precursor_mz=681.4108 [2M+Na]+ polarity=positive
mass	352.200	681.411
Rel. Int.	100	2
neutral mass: 329.2103
formula: C19H27N3O2
rdbe: 8
instrument: Bruker timsTOF Pro 2
collision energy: 20 eV
ccs: 268.1
